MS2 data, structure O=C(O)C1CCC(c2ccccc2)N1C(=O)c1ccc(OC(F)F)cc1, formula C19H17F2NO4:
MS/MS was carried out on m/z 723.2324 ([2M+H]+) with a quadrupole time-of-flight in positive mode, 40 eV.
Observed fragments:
130.081:2 146.096:41 147.104:6 171.025:100
Collision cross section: 250.7
